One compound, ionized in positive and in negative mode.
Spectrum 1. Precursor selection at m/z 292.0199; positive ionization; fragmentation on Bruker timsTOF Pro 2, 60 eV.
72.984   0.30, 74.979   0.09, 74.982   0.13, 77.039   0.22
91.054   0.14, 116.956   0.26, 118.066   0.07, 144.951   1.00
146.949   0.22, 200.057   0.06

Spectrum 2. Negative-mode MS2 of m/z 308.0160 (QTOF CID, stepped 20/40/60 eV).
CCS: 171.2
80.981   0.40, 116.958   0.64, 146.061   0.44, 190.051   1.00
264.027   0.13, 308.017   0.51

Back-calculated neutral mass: 309.0232 from 292.0199 as [M+H-H2O]+, 309.0233 from 308.0160 as [M-H]-.
Question: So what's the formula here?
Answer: C14H12ClNO3S
Question: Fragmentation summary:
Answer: from the [M+H-H2O]+ precursor, 144.951 C5H2ClOS+; 118.066 C8H8N+; 116.956 C4H2ClS+; 91.054 C7H7+; 77.039 C6H5+
Question: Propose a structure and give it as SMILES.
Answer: Cc1cc(NC(=O)c2ccc(Cl)s2)cc(C(=O)O)c1C
